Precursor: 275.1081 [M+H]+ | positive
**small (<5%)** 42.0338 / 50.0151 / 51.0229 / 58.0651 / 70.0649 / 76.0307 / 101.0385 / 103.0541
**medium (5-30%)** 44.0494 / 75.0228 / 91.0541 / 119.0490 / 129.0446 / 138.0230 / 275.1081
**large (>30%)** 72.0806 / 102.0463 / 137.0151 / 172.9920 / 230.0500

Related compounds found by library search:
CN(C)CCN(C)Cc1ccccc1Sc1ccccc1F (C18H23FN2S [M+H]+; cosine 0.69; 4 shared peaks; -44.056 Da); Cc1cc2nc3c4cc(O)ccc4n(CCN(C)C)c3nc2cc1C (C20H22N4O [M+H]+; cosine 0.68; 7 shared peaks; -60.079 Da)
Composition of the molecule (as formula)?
C13H20Cl2N2
Assign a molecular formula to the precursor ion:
C13H21Cl2N2+
Label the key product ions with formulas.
230.0500 C11H14Cl2N+, 172.9920 C8H7Cl2+, 138.0230 C8H7Cl+, 137.0151 C8H6Cl+, 102.0463 C8H6+, 91.0541 C7H7+, 75.0228 C6H3+, 72.0806 C4H10N+
Rings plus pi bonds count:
4
State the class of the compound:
Benzene and substituted derivatives / Phenethylamines
Predicted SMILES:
Clc1ccc(CCN(C)CCN(C)C)cc1Cl
Instrument:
Orbitrap ID-X, MSn scans merged into one pseudo-MS2
Which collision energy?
merged NCE 20/30/40/60
